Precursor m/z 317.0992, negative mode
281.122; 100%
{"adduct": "[M+Cl]-", "neutral_mass": "282.1292", "candidate_formulas": "C13H16F2N4O (+2.1 ppm), C15H22O3S (+3.0 ppm), C11H21F2N2O2P (-3.8 ppm); 9 CHNOPSFCl formulas within 5 ppm", "formula": "C13H16F2N4O", "groups": "amide; tertiary amine; nitrile; piperidine", "smiles": "N#Cc1ccc(C(=O)NC2CCN(CC(F)F)CC2)[nH]1", "instrument": "Orbitrap ID-X", "collision_energy": "NCE 20"}
